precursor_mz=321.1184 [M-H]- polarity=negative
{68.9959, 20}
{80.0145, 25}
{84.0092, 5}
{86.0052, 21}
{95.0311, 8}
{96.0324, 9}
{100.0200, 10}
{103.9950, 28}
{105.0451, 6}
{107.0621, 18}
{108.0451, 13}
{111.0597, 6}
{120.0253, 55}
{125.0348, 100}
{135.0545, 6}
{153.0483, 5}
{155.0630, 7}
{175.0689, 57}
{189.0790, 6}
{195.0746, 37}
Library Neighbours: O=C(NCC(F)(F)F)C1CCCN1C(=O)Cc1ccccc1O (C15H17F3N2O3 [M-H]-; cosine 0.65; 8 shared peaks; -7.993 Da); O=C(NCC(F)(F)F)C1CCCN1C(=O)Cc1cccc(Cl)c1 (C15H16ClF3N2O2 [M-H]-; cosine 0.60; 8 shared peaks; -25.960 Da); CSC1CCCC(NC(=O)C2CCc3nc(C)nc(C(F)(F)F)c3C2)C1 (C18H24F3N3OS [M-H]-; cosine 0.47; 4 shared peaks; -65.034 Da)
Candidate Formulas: C14H21ClF2N2O2 (-0.9 ppm), C12H17F3N4O3 (+1.2 ppm), C10H19F5N4S (+1.9 ppm), C14H23FO5S (+2.0 ppm), C17H20ClFN2O (+2.7 ppm); 50 CHNOPSFCl formulas within 10 ppm
Formula: C12H17F3N4O3
Fragments: 195.0746 C7H10F3N2O-; 175.0689 C7H9F2N2O-; 125.0348 C5H5N2O2-; 108.0451 C6H6NO-; 103.9950 C3F2NO-; 86.0052 C3HFNO-; 80.0145 C4H2NO-; 68.9959 CF3-
Smiles: Cc1noc(C2CN(CC(=O)NCC(F)(F)F)CC(C)O2)n1
Instrument: Bruker timsTOF Pro 2
Collision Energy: 40 eV
Ccs: 174.8
